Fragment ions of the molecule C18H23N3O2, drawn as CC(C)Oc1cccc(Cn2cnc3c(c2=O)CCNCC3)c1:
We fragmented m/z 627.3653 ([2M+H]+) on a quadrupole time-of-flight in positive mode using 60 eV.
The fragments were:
[93.0698 | 3 (C7H9+); 107.0491 | 32 (C7H7O+); 131.0850 | 2 (C10H11+); 137.0716 | 48 (C7H9N2O+); 149.0966 | 100 (C10H13O+); 285.1606 | 9 (C17H21N2O2+); 314.1878 | 11 (C18H24N3O2+)]
CCS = 238.5
